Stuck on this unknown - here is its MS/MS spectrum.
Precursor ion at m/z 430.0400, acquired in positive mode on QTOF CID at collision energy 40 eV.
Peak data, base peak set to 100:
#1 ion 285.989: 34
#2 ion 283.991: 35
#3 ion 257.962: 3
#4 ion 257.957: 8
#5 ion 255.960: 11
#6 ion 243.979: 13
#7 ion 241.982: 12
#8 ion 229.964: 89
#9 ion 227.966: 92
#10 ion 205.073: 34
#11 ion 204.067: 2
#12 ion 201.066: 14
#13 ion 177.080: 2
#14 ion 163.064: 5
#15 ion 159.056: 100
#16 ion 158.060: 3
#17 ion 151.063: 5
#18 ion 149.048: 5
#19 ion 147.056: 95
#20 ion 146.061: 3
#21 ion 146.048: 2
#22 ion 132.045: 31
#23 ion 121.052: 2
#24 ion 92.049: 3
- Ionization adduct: [M+H]+
- Which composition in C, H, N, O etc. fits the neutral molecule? C19H16BrN3O4
- functional_groups: amide, benzene ring, aryl bromide
- Translate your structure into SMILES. Brc1cc2c(cc1NC(=O)CCn1ncc(=O)c3ccccc31)OCCO2
